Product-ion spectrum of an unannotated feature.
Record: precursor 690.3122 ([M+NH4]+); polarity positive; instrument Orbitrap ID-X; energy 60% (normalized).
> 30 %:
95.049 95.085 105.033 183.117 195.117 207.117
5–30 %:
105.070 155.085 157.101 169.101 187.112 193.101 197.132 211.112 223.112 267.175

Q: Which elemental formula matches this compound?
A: C35H44O13
Q: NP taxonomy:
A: Terpenoids; Diterpenoids; Segetane diterpenoids
Q: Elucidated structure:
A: CC(=O)OC1C2(O)CC(C)C(OC(=O)c3ccccc3)C2C(OC(=O)CO)C2(OC(C)=O)CC3C(=O)C(C)(C)CC3C1(C)C2OC(C)=O
Q: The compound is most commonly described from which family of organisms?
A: Euphorbiaceae
